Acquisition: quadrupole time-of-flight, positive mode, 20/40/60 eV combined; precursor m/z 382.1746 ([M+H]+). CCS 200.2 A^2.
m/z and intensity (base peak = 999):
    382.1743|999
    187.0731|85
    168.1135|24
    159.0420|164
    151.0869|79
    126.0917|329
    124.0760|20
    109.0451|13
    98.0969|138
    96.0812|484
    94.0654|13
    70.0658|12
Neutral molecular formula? C19H22F3N3O2. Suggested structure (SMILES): c1cc(C(C)(C)c2nc(C3CN4CCCC4CO3)no2)ccc1C(F)(F)F.
